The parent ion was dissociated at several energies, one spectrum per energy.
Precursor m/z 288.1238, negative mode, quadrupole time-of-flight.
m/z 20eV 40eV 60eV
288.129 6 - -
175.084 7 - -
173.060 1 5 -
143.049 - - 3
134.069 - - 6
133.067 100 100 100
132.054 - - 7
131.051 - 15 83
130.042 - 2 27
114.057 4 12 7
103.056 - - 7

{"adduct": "[M-H]-", "formula": "C16H19NO4", "smiles": "O=C(O)C1CCCN1C(=O)COc1ccc2c(c1)CCC2"}
